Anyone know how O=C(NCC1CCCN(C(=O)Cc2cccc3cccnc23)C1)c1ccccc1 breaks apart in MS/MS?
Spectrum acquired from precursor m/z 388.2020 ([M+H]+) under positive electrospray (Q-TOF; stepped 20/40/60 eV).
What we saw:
> 142.066 94 [C10H8N+]
> 170.061 100 [C11H8NO+]
> 219.149 8 [C13H19N2O+]
> 388.203 3 [C24H26N3O2+]
CCS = 187.4
